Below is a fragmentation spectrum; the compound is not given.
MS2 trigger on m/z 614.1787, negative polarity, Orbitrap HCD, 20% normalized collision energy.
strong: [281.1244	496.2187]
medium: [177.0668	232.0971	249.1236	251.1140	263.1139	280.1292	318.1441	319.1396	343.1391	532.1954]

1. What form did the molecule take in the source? [M+HCOO]-
2. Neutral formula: C25H33Cl2N5O6
3. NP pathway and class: Amino acids and Peptides / Oligopeptides / Cyclic peptides
4. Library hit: actinc
5. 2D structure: CCC1NC(=O)C2C(Cl)C(Cl)CN2C(=O)C(CC)NC(=O)CC(c2ccccc2)NC(=O)C(CO)NC1=O
6. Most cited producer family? Asteraceae
